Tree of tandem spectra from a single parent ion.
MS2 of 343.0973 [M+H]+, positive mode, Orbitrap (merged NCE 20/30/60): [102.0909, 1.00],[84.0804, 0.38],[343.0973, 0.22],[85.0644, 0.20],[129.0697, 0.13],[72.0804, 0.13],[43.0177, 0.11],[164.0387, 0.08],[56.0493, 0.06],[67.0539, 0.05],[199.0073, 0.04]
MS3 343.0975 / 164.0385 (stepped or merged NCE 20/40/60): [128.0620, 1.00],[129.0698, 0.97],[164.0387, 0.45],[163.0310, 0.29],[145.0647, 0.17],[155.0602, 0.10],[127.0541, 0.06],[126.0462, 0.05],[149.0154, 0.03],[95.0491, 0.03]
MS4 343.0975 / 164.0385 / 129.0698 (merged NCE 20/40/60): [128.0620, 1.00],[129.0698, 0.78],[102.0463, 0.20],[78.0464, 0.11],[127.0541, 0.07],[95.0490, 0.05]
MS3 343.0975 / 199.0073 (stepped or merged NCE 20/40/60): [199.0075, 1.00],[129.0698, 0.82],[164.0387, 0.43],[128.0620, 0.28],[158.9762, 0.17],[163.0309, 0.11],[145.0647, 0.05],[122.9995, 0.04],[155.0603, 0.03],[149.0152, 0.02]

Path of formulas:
C16H21Cl2N2O2+, minus C6H12ClN2O2 gives C10H9Cl+, minus Cl gives C10H9+
C16H21Cl2N2O2+, minus C6H12N2O2 gives C10H9Cl2+
{"formula": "C16H20Cl2N2O2", "smiles": "CC1OCCC1NC(=O)NC1CC(c2ccc(Cl)c(Cl)c2)C1"}
